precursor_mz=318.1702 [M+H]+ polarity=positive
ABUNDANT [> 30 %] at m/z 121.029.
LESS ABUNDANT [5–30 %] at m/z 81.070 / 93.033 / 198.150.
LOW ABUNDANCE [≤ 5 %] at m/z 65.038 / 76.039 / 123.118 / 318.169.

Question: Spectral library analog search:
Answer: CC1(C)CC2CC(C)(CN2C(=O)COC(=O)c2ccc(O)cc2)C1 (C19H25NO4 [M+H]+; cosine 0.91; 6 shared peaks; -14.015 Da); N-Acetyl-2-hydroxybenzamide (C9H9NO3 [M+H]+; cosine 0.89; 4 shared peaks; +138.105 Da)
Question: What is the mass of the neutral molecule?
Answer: 317.1627
Question: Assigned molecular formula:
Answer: C18H23NO4
Question: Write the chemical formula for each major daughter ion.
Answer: 198.150 C11H20NO2+, 123.118 C9H15+, 121.029 C7H5O2+, 93.033 C6H5O+, 81.070 C6H9+, 65.038 C5H5+
Question: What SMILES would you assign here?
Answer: O(CC(=O)NC(C)C1CC2CCC1C2)C(=O)c1ccccc1O
Question: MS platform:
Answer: Bruker timsTOF Pro 2
Question: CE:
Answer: stepped 20/40/60 eV
Question: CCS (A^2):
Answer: 179.4
